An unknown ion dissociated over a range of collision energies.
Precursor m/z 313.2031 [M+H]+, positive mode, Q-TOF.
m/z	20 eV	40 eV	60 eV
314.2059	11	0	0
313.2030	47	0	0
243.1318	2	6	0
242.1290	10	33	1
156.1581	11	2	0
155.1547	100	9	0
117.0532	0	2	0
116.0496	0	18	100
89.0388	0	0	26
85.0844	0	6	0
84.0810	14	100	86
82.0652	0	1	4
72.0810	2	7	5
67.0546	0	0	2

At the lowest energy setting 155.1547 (C9H19N2+) is the base peak; at the highest, 116.0496 (C8H6N+) is.
Question: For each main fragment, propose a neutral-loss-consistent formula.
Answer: 242.1290 C14H16N3O+, 155.1547 C9H19N2+, 116.0496 C8H6N+, 89.0388 C7H5+, 84.0810 C5H10N+
Question: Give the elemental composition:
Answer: C18H24N4O
Question: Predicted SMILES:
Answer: N#Cc1cccc(CNC(=O)N2CCCC2CN2CCCC2)c1
Question: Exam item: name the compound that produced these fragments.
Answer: N-[(3-cyanophenyl)methyl]-2-[(pyrrolidin-1-yl)methyl]pyrrolidine-1-carboxamide
